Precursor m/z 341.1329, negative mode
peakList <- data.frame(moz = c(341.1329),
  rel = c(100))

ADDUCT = [M-H]-
CANDIDATE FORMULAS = C19H22N2O2S (-0.1 ppm), C19H19F5 (-1.5 ppm), C12H22N8S2 (-2.1 ppm), C14H25F3N2S2 (-2.8 ppm), C20H23O3P (+5.0 ppm); 32 CHNOPSFCl formulas within 5 ppm
FORMULA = C19H22N2O2S
INSTRUMENT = Orbitrap ID-X
COLLISION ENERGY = NCE 20
